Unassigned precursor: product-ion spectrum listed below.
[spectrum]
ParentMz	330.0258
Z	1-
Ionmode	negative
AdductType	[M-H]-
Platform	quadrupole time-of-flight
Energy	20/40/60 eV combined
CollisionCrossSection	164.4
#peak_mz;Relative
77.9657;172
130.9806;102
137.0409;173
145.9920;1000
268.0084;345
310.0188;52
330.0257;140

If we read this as [M-H]-, the neutral should be 330.0258 + 1.0073 = 331.0331 Da.
Of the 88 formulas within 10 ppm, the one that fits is C13H11F2NO5S (+1.4 ppm, RDBE 8).
Fragment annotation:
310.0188 C13H9FNO5S-, loss of hydrogen fluoride (FH)
145.9920 C4H4NO3S-, loss of C9H6F2O2
137.0409 C8H6FO-, loss of C5H4FNO4S
130.9806 C4H3O3S-, loss of C9H7F2NO2
77.9657 NO2S-, loss of C13H10F2O3
Identified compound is (3S)-3-(2,4-difluorophenyl)-3-(furan-3-sulfonamido)propanoic acid; C13H11F2NO5S; c1cocc1S(=O)(=O)NC(CC(=O)O)c1ccc(F)cc1F
